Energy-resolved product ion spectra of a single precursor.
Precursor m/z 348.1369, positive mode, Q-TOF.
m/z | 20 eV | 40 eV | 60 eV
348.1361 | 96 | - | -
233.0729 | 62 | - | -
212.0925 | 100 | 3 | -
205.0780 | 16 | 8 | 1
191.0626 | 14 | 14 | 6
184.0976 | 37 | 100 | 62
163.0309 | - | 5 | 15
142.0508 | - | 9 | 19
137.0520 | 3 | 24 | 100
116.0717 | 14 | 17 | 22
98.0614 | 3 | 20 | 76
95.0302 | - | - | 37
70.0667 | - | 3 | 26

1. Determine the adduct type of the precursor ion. [M+H]+
2. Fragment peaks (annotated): 233.0729 C12H10FN2O2+; 205.0780 C11H10FN2O+; 191.0626 C10H8FN2O+; 163.0309 C8H4FN2O+; 137.0520 C7H6FN2+; 116.0717 C5H10NO2+; 98.0614 C5H8NO+; 95.0302 C6H4F+
3. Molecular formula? C17H18FN3O4
4. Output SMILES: C(CCc1nc(-c2ccc(F)cc2)no1)C(=O)N1CCC(C(=O)O)C1
